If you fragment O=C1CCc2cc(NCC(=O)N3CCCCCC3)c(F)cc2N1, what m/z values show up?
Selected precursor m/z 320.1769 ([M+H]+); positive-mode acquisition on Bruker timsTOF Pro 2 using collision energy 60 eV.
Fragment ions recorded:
77.039; 5 / 91.055; 12 / 100.113; 15 C6H14N+ / 104.050; 10 C7H6N+ / 110.053; 7 C7H7F+ / 117.058; 8 C8H7N+ / 118.066; 19 C8H8N+ / 124.056; 13 C7H7FN+ / 128.050; 14 / 131.061; 16 / 136.056; 21 C8H7FN+ / 137.062; 31 / 138.068; 16 / 145.076; 16 C9H9N2+ / 146.061; 4 / 150.059; 4 C8H7FN2+ / 151.067; 53 C8H8FN2+ / 165.059; 8 C9H8FNO+ / 180.070; 9 C9H9FN2O+ / 193.078; 100 C10H10FN2O+
CCS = 181.8
